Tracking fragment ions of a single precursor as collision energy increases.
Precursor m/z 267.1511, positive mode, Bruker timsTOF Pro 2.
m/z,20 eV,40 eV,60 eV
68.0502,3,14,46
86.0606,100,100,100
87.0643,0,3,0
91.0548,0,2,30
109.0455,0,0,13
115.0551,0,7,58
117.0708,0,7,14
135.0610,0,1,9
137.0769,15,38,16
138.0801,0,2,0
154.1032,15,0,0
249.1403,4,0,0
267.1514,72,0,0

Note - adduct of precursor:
[M+H]+
Major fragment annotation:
154.1032 C9H13FN+; 137.0769 C9H10F+; 109.0455 C7H6F+; 86.0606 C4H8NO+; 68.0502 C4H6N+
Composition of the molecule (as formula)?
C14H19FN2O2
Annotated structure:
Cc1cc(F)ccc1CCNC(=O)C1CC(O)CN1
